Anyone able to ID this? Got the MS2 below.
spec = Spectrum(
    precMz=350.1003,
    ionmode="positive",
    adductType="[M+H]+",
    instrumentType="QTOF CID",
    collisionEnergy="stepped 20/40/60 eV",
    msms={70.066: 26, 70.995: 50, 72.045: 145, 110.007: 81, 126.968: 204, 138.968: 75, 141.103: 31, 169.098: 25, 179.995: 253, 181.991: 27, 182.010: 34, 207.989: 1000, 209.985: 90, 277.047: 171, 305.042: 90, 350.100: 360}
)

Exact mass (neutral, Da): 349.0919. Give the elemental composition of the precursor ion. C16H20N3O2S2+. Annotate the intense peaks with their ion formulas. 305.042 C14H13N2O2S2+; 277.047 C13H13N2OS2+; 207.989 C9H6NOS2+; 179.995 C8H6NS2+; 72.045 C3H6NO+. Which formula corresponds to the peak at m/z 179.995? C8H6NS2+. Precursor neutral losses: C2H7N (dimethylamine or ethylamine) to 305.042. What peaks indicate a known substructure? 70.066 = pyrrolinium (proline/pyrrolidine immonium). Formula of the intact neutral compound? C16H19N3O2S2. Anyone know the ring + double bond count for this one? 9. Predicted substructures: amide, pyrrolidine, thiophene, thiazole. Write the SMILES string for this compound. Cc1nc(-c2cccs2)sc1C(=O)N1CCCC1C(=O)N(C)C. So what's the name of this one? N,N-dimethyl-1-[4-methyl-2-(thiophen-2-yl)-1,3-thiazole-5-carbonyl]pyrrolidine-2-carboxamide.
